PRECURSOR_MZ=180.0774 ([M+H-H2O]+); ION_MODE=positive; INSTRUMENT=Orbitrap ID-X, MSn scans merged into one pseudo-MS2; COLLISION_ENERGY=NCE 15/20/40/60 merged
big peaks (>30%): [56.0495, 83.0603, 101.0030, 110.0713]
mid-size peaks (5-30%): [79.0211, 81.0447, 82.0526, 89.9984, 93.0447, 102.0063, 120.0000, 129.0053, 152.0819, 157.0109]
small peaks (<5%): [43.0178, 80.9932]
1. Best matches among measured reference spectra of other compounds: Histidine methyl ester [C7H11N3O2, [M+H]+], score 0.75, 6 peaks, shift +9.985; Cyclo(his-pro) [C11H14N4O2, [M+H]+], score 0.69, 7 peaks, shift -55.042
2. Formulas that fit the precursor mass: C5H12FN3O4 (-2.5 ppm), C8H11N3O3 (+3.3 ppm), C6H13F2N3S (+4.4 ppm)
3. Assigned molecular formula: C8H11N3O3
4. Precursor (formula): C8H10N3O2+
5. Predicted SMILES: CC(=O)NC(Cc1cnc[nH]1)C(=O)O
6. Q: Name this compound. N-Acetyl-L-histidine
7. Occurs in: Caenorhabditis elegans
